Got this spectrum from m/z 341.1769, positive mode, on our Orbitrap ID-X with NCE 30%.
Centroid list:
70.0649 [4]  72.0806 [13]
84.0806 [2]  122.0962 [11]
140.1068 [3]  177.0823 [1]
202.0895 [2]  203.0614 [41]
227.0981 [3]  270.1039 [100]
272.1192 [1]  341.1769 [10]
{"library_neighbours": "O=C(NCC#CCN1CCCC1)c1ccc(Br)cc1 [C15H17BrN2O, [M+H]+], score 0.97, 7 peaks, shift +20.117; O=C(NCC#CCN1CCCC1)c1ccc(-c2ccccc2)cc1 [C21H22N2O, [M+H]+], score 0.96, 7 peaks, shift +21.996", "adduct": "[M+H]+", "formula": "C19H21FN4O", "fragments": "270.1039 C15H13FN3O+, 203.0614 C11H8FN2O+, 72.0806 C4H10N+", "diagnostic_ions": "70.0649 = pyrrolinium (proline/pyrrolidine immonium)", "smiles": "Cn1nc(-c2ccc(F)cc2)cc1C(=O)NCC#CCN1CCCC1"}
